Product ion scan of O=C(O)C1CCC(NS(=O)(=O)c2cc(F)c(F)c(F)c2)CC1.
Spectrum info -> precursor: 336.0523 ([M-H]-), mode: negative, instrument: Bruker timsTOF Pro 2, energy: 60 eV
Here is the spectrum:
{pic 77.965 intensité 116; pic 78.998 intensité 39; pic 79.980 intensité 81; pic 86.003 intensité 79; pic 90.998 intensité 21; pic 99.004 intensité 54; pic 106.009 intensité 242; pic 111.005 intensité 171; pic 127.000 intensité 152; pic 131.011 intensité 212; pic 140.071 intensité 24; pic 142.087 intensité 92; pic 145.027 intensité 28; pic 146.022 intensité 999; pic 147.006 intensité 384; pic 209.983 intensité 202}
Collision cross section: 169.8
